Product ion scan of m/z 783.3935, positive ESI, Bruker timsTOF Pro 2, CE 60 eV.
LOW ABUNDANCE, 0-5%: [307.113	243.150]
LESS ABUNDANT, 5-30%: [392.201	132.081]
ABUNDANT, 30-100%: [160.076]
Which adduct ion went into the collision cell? [2M+H]+. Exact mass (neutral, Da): 391.1930. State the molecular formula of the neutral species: C20H29N3O3S. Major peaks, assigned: 392.201 C20H30N3O3S+; 243.150 C15H19N2O+; 160.076 C10H10NO+; 132.081 C9H10N+. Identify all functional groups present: amide; aniline nitrogen; sulfonamide; benzene ring; piperidine. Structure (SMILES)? CN1CCc2ccc(C(=O)N3CCCC(S(=O)(=O)NC4CCCC4)C3)cc21.
